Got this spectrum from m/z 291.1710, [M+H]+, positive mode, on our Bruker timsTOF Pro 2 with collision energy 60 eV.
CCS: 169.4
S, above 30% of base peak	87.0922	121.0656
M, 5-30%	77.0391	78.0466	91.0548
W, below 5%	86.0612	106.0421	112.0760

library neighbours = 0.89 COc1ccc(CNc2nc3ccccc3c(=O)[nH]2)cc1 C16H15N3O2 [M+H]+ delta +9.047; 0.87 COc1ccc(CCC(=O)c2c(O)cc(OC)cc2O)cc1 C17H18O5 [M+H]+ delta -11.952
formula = C16H22N2O3
precursor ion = C16H23N2O3+
fragments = 121.0656 C8H9O+, 87.0922 C4H11N2+, 77.0391 C6H5+
name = 1-(4-acetylpiperazin-1-yl)-3-(4-methoxyphenyl)propan-1-one
smiles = COc1ccc(CCC(=O)N2CCN(C(C)=O)CC2)cc1
